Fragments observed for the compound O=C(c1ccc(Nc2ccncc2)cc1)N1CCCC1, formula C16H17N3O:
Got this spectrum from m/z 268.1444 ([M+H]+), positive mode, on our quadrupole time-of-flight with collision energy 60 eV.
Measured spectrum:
mass | Int. | Annotation
79.042 | 45 | C5H5N+
115.055 | 78 | 
130.066 | 22 | C9H8N+
142.066 | 66 | C10H8N+
143.073 | 35 | C10H9N+
144.081 | 39 | C10H10N+
154.066 | 21 | C11H8N+
168.069 | 124 | C11H8N2+
169.077 | 993 | C11H9N2+
170.084 | 999 | C11H10N2+
199.087 | 67 | C12H11N2O+
CCS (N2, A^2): 173.2
